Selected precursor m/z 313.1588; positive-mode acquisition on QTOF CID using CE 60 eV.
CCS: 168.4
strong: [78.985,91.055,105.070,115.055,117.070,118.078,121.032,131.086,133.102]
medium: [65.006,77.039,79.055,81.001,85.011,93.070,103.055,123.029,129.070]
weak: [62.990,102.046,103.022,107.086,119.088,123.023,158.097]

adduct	[M+H]+
formula	C15H24N2O3S
smiles	Cc1cc(C)cc(CCNC(=O)NCCCS(C)(=O)=O)c1
